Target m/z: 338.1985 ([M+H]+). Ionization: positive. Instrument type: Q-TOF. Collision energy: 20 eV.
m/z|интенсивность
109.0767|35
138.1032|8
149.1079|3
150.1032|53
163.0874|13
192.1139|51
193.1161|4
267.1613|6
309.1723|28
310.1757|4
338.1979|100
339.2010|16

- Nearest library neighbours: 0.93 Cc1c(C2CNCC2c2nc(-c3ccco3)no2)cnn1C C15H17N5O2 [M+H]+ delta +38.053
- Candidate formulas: C16H24FN5O2 (-0.5 ppm), C19H23N5O (+2.9 ppm), C13H25F2N5O3 (-3.9 ppm), C16H29F2NO2S (+7.5 ppm); 22 CHNOPSFCl formulas within 10 ppm
- Elemental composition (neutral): C19H23N5O
- Which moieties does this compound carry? secondary amine; benzene ring; pyrrolidine; pyrazole
- Exam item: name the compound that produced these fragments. rac-5-[(3R,4S)-4-(1,5-dimethyl-1H-pyrazol-4-yl)pyrrolidin-3-yl]-3-(4-ethylphenyl)-1,2,4-oxadiazole
- Output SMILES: CCc1ccc(-c2noc(C3CNCC3c3cnn(C)c3C)n2)cc1
